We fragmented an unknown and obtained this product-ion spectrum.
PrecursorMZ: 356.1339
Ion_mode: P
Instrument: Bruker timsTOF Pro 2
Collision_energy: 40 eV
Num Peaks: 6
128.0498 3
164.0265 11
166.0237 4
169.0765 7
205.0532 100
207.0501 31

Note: [M+H]+ assumed; M = 356.1339 - 1.0073 = 355.1266 Da.
Searched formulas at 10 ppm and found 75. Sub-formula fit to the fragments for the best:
C18H18FN5S -0.2 ppm, 100%
C17H20ClF2N3O +0.9 ppm, 100%
C17H17N5O4 -4.0 ppm, 100%
Tie-break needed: C17H20ClF2N3O = C17H17N5O4 on fragment coverage. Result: C17H20ClF2N3O (+0.9 ppm, RDBE 8).
Assign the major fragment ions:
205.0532 C11H10ClN2+, loss of C6H11F2NO
169.0765 C11H9N2+, loss of C6H12ClF2NO
Substructure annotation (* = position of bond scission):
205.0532 *Cc1cn(-c2ccccc2Cl)nc1C
169.0765 *Cc1cn(-c2ccccc2*)nc1C
Solution: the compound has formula C17H20ClF2N3O and SMILES Cc1nn(-c2ccccc2Cl)cc1CN1CCC(O)(C(F)F)CC1.
